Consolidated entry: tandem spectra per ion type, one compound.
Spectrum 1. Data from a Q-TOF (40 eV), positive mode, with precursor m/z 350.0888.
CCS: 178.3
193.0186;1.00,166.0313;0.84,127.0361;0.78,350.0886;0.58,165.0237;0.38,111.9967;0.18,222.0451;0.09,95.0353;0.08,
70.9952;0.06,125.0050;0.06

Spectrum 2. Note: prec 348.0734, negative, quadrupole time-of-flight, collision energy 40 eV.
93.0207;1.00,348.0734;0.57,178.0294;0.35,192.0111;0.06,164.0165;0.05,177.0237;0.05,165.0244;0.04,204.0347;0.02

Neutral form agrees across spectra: 349.0815 from 350.0888 as [M+H]+, 349.0807 from 348.0734 as [M-H]-.
FORMULA	C15H13F2N5OS
FRAGMENTS	from the [M+H]+ precursor, 222.0451 C8H8N5OS+; 193.0186 C7H5N4OS+; 127.0361 C7H5F2+
SMILES	Cc1nc(-c2nnc[nH]2)sc1C(=O)N(C)Cc1ccc(F)cc1F
NAME	N-[(2,4-difluorophenyl)methyl]-N,4-dimethyl-2-(4H-1,2,4-triazol-3-yl)-1,3-thiazole-5-carboxamide
